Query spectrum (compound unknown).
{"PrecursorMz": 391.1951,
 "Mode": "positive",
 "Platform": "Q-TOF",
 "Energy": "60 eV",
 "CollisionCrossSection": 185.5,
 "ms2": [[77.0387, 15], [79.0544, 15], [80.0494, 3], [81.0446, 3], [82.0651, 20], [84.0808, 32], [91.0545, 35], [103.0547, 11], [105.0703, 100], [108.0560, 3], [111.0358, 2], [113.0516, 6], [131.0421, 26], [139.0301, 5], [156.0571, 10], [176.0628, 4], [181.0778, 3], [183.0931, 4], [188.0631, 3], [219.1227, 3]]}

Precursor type [M+H]+; M(neutral) = 391.1951 - 1.0073 = 390.1878 Da.
Taking C20H24F2N4O2 from the 93 candidates at 10 ppm (+2.8 ppm error, RDBE 10).
Subformula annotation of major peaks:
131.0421 C5H5F2N2+, loss of C15H20N2O2
105.0703 C8H9+, loss of C12H16F2N4O2
91.0545 C7H7+, loss of C13H18F2N4O2; benzyl/tropylium
84.0808 C5H10N+, loss of C15H15F2N3O2; tetrahydropyridinium (piperidine type)
82.0651 C5H8N+, loss of C15H17F2N3O2
Record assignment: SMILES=O=C(Cn1ccc(C(F)F)n1)NC1CCN(C(=O)CCc2ccccc2)CC1; formula=C20H24F2N4O2
